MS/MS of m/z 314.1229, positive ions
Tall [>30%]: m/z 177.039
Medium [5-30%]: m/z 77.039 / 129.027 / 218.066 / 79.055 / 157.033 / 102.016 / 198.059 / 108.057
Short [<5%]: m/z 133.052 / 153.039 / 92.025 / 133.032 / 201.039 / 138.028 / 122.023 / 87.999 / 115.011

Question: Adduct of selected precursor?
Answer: [M+H]+
Question: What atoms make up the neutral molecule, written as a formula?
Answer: C13H14F3N5O
Question: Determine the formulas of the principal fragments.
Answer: 218.066 C7H7F3N5+
Question: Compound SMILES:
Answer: Cc1cc(NC2C=CC(CO)C2)n2nc(C(F)(F)F)nc2n1
Question: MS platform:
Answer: Bruker timsTOF Pro 2
Question: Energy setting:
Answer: 60 eV
Question: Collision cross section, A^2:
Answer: 169.1
